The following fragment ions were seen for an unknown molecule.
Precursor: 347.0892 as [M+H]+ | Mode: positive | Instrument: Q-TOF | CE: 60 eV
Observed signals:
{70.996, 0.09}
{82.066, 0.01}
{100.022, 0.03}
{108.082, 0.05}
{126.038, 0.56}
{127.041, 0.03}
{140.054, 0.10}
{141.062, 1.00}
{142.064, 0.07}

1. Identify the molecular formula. C17H18N2O2S2
2. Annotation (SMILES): CC(C)c1nc(CS(=O)Cc2cc(-c3ccccc3)no2)cs1
